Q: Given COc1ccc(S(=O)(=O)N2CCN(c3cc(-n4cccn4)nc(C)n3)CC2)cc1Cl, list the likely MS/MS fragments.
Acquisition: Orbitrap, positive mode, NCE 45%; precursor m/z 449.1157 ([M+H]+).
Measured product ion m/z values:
MEDIUM (5-30%): m/z 188.0928, 189.1006, 202.1084, 204.9718, 214.1086, 243.1350, 449.1146
TALL (above 30% of base peak): m/z 176.0928
